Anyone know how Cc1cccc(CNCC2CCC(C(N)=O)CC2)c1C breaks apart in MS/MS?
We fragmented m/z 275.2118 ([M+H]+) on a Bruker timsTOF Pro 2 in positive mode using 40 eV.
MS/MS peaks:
77.039	2
91.055	15
103.055	3
104.062	3
117.070	6
119.086	100
CCS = 176.9
